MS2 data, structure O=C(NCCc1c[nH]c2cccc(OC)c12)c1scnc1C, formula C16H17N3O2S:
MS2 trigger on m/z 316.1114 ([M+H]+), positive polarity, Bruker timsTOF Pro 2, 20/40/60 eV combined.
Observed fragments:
strong (>30%): 174.0916 [C11H12NO+]
medium (5-30%): 316.1119 [C16H18N3O2S+] 159.0684 [C10H9NO+] 143.0732 [C10H9N+] 131.0734 [C9H9N+] 130.0653 [C9H8N+] 126.0013 [C5H4NOS+] 100.0219 [C4H6NS+]
